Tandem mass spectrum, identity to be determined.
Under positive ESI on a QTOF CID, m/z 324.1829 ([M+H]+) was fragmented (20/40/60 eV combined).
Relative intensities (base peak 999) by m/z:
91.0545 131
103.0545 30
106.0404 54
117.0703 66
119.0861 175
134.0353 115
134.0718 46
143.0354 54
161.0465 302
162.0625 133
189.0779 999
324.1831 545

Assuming [M+H]+, what neutral mass results? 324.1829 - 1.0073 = 323.1756 Da.
At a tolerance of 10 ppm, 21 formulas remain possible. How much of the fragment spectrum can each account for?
C15H22FN5O2 -0.4 ppm, 91%
C10H23ClFN9 +2.2 ppm, 62%
C18H21N5O +3.1 ppm, 91%
C18H29NS2 +4.6 ppm, 67%
C15H25N5OS -7.3 ppm, 91%
Equal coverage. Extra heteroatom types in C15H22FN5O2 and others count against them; C18H21N5O stands (+3.1 ppm, RDBE 11).
Breaking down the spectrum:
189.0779 C9H9N4O+, loss of C9H13N
161.0465 C7H5N4O+, loss of C11H17N
134.0353 C6H4N3O+, loss of C12H18N2
119.0861 C9H11+, loss of C9H11N5O
91.0545 C7H7+, loss of C11H15N5O; benzyl/tropylium
Our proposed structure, CCn1cc(-c2n[nH]cc2C(=O)NCCc2cccc(C)c2)cn1, matches the formula C18H21N5O.
